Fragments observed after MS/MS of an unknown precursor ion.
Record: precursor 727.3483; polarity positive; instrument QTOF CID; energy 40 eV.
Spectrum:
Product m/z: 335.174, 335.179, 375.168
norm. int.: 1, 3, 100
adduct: [2M+Na]+
formula: C21H24N2O3
smiles: N1(c2ccccc2CC)CC(C(=O)NCc2cccc(CO)c2)CC1=O
